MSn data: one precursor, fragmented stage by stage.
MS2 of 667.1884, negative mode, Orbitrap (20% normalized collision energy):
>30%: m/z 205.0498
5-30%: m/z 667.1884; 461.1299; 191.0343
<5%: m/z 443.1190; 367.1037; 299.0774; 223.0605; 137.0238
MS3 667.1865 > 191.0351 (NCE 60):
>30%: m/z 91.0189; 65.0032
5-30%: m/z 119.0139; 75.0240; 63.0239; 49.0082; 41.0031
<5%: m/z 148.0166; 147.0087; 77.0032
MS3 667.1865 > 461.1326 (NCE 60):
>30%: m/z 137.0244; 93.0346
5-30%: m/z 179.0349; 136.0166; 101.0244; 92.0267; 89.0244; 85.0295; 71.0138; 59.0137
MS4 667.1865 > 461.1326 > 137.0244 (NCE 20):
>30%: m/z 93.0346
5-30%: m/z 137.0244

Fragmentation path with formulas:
C30H35O17- -(C20H28O13)-> C10H7O4-
C30H35O17- -(C11H10O4)-> C19H25O13- -(C12H20O10)-> C7H5O3-
1. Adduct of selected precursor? [M-H]-
2. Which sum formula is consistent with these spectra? C30H36O17
3. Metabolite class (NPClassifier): Shikimates and Phenylpropanoids; Phenylpropanoids (C6-C3); Cinnamic acids and derivatives
4. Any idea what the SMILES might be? COc1cc(C=CC(=O)OC2C(O)C(CO)OC2(CO)OC2OC(COC(=O)c3ccc(O)cc3)C(O)C(O)C2O)cc(OC)c1O
5. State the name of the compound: Tenuifoliside B
6. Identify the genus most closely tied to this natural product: Polygala
